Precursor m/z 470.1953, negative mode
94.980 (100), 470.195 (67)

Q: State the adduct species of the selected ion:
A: [M+Cl]-
Q: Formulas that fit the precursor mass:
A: C22H31F2N5S (-2.1 ppm), C24H29N5O3 (-2.6 ppm), C18H34ClF4N3O2 (-3.8 ppm), C18H35Cl2N7O (-4.9 ppm); 48 CHNOPSFCl formulas within 5 ppm
Q: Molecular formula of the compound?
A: C24H29N5O3
Q: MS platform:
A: Orbitrap ID-X
Q: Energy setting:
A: 15% (normalized)
